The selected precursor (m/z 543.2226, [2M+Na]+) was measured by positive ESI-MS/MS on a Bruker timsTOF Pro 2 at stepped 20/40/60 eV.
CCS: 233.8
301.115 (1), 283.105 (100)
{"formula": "C14H16N2O3", "fragments": "283.105 C14H16N2NaO3+", "rdbe": "8"}
